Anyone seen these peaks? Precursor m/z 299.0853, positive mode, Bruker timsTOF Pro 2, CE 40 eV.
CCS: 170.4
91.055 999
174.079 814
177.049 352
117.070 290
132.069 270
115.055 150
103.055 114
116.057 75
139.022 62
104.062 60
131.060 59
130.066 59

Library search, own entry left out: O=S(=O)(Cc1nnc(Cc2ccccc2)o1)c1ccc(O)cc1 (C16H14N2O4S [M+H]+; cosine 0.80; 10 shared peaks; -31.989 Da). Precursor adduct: [M+H]+. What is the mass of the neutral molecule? 298.0776. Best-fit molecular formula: C16H14N2O2S. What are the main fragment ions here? 177.049 C9H9N2S+; 174.079 C10H10N2O+; 91.055 C7H7+. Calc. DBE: 11. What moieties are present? phenol, thioether, benzene ring. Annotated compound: 2-{[(5-benzyl-1,3,4-oxadiazol-2-yl)methyl]sulfanyl}phenol. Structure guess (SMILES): Oc1ccccc1SCc1nnc(Cc2ccccc2)o1.
